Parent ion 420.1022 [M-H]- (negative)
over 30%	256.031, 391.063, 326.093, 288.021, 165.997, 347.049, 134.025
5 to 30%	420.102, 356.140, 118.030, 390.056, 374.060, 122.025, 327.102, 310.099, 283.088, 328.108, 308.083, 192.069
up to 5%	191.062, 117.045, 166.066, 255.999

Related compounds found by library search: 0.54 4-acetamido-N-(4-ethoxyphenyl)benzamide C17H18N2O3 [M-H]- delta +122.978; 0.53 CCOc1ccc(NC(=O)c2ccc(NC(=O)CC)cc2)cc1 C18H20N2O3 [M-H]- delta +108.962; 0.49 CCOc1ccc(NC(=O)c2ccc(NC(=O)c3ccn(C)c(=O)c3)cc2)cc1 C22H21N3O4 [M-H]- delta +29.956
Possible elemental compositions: C22H19N3O4S (-0.4 ppm), C14H21ClFN7O3S (-1.0 ppm), C25H15F4NO (+1.2 ppm), C13H27NO10S2 (+4.4 ppm); 108 CHNOPSFCl formulas within 5 ppm
Predicted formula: C22H19N3O4S
Note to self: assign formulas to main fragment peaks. 391.063 C20H13N3O4S-; 288.021 C13H8N2O4S-; 256.031 C13H8N2O2S-
Can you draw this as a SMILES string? CCOc1ccccc1NC(=O)c1cccc(NS(=O)(=O)c2ccc(C#N)cc2)c1
Instrument: Orbitrap ID-X
CE: NCE 45
